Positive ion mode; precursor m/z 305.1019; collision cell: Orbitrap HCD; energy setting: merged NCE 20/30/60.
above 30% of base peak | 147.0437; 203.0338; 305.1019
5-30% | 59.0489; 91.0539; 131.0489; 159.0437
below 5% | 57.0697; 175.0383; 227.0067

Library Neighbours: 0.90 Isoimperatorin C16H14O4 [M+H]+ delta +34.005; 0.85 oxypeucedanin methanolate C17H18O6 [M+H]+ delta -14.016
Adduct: [M+H]+
Formula: C16H16O6
Class: Phenylpropanoids and polyketides / Coumarins and derivatives
Np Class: Shikimates and Phenylpropanoids; Coumarins; Furocoumarins
Smiles: CC(C)(O)C(O)COc1c2ccoc2cc2oc(=O)ccc12
Name: Oxypeucedanin
